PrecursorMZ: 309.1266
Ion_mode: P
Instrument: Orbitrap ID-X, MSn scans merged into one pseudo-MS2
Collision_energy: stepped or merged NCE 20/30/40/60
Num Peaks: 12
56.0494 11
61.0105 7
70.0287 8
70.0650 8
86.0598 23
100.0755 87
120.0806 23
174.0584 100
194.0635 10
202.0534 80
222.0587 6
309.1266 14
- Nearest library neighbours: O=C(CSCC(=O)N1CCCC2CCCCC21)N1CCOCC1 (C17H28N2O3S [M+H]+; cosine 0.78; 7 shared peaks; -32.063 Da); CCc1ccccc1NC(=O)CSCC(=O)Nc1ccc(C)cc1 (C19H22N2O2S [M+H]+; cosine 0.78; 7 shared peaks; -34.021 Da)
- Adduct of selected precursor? [M+H]+
- Monoisotopic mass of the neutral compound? 308.1195
- Which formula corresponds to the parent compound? C15H20N2O3S
- Elemental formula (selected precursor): C15H21N2O3S+
- Assign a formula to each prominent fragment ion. 202.0534 C8H12NO3S+, 194.0635 C10H12NOS+, 174.0584 C7H12NO2S+, 120.0806 C8H10N+, 100.0755 C5H10NO+, 86.0598 C4H8NO+, 70.0650 C4H8N+, 56.0494 C3H6N+
- Characteristic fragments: 100.0755 = methylene-morpholinium
- Calc. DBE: 7
- Propose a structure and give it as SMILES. Cc1ccc(NC(=O)CSCC(=O)N2CCOCC2)cc1
- Name: N-(4-methylphenyl)-2-{[2-(4-morpholinyl)-2-oxoethyl]sulfanyl}acetamide
